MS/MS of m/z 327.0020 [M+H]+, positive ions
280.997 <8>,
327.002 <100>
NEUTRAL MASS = 325.9950
CANDIDATE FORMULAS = C13H11ClN2O2S2 (-1.0 ppm), C10H9ClF2N2O4S (+2.3 ppm), C8H8F2N4O4S2 (-2.4 ppm); 56 CHNOPSFCl formulas within 5 ppm
FORMULA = C13H11ClN2O2S2
FRAGMENTS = 280.997 C12H10ClN2S2+
SMILES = CSc1ncc(CC(=O)O)c(Sc2ccc(Cl)cc2)n1
INSTRUMENT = Orbitrap ID-X
COLLISION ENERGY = 20% (normalized)
